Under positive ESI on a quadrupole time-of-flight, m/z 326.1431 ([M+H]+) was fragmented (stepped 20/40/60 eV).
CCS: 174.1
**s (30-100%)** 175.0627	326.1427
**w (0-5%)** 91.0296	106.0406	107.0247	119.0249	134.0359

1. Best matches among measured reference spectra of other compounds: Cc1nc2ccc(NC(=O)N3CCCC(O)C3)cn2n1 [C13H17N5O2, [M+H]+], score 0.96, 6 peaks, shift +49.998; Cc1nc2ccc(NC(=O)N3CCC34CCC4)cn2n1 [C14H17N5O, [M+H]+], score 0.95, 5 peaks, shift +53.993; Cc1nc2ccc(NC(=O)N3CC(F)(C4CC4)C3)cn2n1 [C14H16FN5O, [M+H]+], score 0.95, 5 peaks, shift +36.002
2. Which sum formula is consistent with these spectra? C14H17F2N5O2
3. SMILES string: Cc1nc2ccc(NC(=O)N3CCC(F)(F)C(CO)C3)cn2n1
